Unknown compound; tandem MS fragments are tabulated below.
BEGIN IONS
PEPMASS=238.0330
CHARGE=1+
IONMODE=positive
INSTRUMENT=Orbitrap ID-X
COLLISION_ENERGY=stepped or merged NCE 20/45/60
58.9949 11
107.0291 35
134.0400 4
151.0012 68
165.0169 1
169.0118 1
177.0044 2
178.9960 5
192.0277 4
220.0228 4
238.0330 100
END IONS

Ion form [M+H]+; neutral M computed as 238.0330 - 1.0073 = 237.0257.
9 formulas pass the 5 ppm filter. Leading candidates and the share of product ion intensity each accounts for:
C11H8FNO2S -1.1 ppm, 100%
C5H7F4NO5 -1.3 ppm, 62%
C4H11ClF2N3O2P +5.0 ppm, 30%
C11H8FNO2S (-1.1 ppm, RDBE 8) gives the best fit to the product ions.
Main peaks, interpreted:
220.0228 C11H7FNOS+, loss of water (H2O)
192.0277 C10H7FNS+, loss of formic acid (or H2O + CO) (CH2O2)
Hence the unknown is Cc1nc(C(=O)O)c(-c2ccc(F)cc2)s1, corresponding to C11H8FNO2S.
